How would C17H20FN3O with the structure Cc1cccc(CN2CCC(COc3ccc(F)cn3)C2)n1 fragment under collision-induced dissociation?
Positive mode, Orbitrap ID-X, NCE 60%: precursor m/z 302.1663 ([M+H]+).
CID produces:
#mass/charge  Intensity  label
68.049  32  C4H6N+
79.054  32  C6H7+
82.065  24  C5H8N+
83.072  31  C5H9N+
94.065  24  C6H8N+
96.080  52  C6H10N+
106.065  57  C7H8N+
107.072  68  C7H9N+
108.080  22  C7H10N+
120.080  12  C8H10N+
124.075  100
131.072  15  C9H9N+
132.080  10  C9H10N+
135.091  49  C8H11N2+
146.096  12  C10H12N+
158.096  23  C11H12N+
160.112  10  C11H14N+
166.066  11  C9H9FNO+
189.138  12  C12H17N2+
